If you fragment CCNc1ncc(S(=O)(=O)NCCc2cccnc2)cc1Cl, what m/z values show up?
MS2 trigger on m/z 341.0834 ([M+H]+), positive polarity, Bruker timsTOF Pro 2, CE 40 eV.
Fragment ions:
106.0654 100
93.0576 50
248.0591 30
140.0140 24
232.0642 10
78.0343 3
121.0772 2
236.0258 2
Ion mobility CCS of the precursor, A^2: 169.1
